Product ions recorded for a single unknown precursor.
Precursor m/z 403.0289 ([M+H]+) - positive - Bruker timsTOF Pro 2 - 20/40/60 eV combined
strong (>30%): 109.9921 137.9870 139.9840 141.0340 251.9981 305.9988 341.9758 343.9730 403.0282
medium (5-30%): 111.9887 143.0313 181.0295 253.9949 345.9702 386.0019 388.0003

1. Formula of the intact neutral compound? C16H16Cl2N2O4S
2. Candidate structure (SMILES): O=C(NCCO)c1ccc(Cl)c(S(=O)(=O)Nc2ccc(C)c(Cl)c2)c1
